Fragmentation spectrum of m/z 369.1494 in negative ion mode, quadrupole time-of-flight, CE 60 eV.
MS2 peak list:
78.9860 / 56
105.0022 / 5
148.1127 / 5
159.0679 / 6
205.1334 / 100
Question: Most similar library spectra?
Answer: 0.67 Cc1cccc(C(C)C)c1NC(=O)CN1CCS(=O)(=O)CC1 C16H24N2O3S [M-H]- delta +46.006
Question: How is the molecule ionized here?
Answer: [M+HCOO]-
Question: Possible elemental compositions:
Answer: C16H24N2O3S (+1.3 ppm), C13H22F6O2 (-3.7 ppm), C18H22F2O3 (-7.7 ppm); 40 CHNOPSFCl formulas within 10 ppm
Question: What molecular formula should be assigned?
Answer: C16H24N2O3S
Question: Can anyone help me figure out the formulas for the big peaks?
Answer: 205.1334 C12H17N2O-; 105.0022 C3H5O2S-; 78.9860 CH3O2S-
Question: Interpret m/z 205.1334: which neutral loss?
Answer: C5H8O4S
Question: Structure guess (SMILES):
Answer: O=C(CN1CCS(=O)(=O)CC1)NC(C)c1ccc(C)c(C)c1
